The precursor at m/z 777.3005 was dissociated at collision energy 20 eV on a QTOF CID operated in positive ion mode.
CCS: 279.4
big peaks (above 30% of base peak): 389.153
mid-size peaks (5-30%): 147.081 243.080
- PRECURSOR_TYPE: [2M+H]+
- Write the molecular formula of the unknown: C20H24N2O4S
- What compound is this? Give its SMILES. CC(C)NS(=O)(=O)c1cccc(C(=O)NC2CCCc3c(O)cccc32)c1
